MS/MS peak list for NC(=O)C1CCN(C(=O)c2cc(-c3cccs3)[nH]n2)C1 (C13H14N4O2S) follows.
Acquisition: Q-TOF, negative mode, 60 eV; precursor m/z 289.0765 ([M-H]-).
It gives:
65.0151	56
80.9811	10
82.9968	14
94.9957	17
107.9916	51
120.0053	6
121.0105	23
149.0169	100
